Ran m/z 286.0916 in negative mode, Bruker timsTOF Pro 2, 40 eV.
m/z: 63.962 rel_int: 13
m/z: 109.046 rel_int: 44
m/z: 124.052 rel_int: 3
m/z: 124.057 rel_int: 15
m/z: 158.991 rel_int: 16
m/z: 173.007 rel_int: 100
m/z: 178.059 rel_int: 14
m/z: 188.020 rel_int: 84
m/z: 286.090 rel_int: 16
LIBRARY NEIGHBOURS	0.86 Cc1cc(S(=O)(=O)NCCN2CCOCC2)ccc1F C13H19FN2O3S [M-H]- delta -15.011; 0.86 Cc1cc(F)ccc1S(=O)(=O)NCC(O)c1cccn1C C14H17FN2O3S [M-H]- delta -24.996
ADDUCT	[M-H]-
FORMULA	C13H18FNO3S
FRAGMENTS	188.020 C7H7FNO2S-; 109.046 C7H6F-; 63.962 O2S-
SMILES	Cc1cc(F)ccc1S(=O)(=O)NC(C)C1CCCO1
